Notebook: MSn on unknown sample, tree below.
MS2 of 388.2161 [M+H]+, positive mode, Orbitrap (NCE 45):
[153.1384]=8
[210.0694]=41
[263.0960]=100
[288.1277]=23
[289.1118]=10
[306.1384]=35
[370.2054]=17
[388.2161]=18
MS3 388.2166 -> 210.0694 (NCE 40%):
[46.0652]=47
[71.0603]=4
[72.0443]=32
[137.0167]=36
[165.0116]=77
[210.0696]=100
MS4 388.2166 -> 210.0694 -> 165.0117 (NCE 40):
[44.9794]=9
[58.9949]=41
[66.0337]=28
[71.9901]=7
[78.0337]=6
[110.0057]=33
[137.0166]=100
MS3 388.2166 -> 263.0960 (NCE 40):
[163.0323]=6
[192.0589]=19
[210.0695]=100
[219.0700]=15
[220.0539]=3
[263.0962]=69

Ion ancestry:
C20H30N5OS+ -(C8H15N)-> C12H15N4OS+
{"formula": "C20H29N5OS", "smiles": "Cc1scc2nc(C(=O)N3CCN(C4CCCCC4)CC3)nc(N(C)C)c12", "name": "2-(4-CYCLOHEXYLPIPERAZINE-1-CARBONYL)-N,N,5-TRIMETHYLTHIENO[3,4-D]PYRIMIDIN-4-AMINE"}
